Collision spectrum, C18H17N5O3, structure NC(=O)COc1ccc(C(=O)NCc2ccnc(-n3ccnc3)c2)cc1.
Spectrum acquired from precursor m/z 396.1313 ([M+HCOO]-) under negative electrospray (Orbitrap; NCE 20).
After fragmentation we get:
89.0244 / 24;
292.1204 / 7;
293.1043 / 8 C16H13N4O2-;
350.1255 / 100 C18H16N5O3-
